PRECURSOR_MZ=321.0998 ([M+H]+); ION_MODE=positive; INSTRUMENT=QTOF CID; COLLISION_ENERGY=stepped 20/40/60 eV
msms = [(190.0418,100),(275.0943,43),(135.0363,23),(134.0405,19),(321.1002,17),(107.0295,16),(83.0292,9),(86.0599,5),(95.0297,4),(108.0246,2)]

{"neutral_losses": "CH2O2 (formic acid (or H2O + CO)) to 275.0943", "formula": "C14H13FN4O4", "rdbe": "10", "name": "4-[2-(4-fluorophenyl)-2H-1,2,3-triazole-4-carbonyl]morpholine-2-carboxylic acid", "smiles": "O=C(O)C1CN(C(=O)c2cnn(-c3ccc(F)cc3)n2)CCO1"}
